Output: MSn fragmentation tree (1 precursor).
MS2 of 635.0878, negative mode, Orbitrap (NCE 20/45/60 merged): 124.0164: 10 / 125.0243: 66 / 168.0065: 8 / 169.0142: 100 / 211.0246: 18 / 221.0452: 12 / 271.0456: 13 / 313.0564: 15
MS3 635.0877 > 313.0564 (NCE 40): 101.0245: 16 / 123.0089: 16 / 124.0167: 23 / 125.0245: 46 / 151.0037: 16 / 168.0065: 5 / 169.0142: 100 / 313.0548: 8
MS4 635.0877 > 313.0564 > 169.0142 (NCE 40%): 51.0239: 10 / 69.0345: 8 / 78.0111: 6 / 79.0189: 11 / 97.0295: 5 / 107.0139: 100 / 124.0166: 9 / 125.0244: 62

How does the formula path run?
C27H23O18- -(C14H10O9)-> C13H13O9- -(C6H8O4)-> C7H5O5-
State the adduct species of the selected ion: [M-H]-
Elemental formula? C27H24O18
What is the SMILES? O=C(OCC1OC(OC(=O)c2cc(O)c(O)c(O)c2)C(O)C(OC(=O)c2cc(O)c(O)c(O)c2)C1O)c1cc(O)c(O)c(O)c1
Annotated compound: 1,3,6-Tris-o-(3,4,5-trihydroxybenzoyl)hexopyranose
Occurs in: Euphorbia lunulata, Euphorbia fischeriana, Euphorbia fischeri
